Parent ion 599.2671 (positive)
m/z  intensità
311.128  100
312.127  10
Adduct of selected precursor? [2M+Na]+. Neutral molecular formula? C15H17FN4O. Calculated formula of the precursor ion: C30H34F2N8NaO2+. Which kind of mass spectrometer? Bruker timsTOF Pro 2. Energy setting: 20/40/60 eV combined. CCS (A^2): 229.2.
